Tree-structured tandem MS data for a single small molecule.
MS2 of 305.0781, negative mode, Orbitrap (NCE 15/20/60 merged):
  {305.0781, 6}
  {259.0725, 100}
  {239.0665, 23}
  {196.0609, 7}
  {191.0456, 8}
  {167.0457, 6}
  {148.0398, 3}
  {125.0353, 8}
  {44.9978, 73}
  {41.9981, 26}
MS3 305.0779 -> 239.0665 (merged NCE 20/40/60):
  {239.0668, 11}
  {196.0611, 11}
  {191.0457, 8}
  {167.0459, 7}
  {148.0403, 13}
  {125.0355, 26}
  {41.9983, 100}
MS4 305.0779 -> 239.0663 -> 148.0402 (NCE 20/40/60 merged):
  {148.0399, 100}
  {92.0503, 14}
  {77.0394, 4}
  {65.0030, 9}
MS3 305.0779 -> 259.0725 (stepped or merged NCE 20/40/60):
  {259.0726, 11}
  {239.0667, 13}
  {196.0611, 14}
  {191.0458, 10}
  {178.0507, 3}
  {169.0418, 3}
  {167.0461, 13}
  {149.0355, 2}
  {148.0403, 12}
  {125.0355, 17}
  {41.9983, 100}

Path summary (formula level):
C11H14FN2O7- -(CH3FO2)-> C10H11N2O5-
C11H14FN2O7- -(CH2O2)-> C10H12FN2O5-
Question: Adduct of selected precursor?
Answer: [M+HCOO]-
Question: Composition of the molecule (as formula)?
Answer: C10H13FN2O5
Question: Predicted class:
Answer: Pyrimidine 2-deoxyribonucleosides
Question: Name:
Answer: Clevudine
Question: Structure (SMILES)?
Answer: C1(n2cc(C)c(=O)[nH]c2=O)OC(CO)C(O)C1F
